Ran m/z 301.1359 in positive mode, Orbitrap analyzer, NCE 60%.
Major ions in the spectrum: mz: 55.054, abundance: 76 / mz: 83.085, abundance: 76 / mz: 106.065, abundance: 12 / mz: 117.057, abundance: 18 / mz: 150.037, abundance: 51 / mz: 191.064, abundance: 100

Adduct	[M+H]+
Formula	C17H20N2OS
Smiles	Cc1nc(-c2cccc(NC(=O)C3CCCCC3)c2)cs1
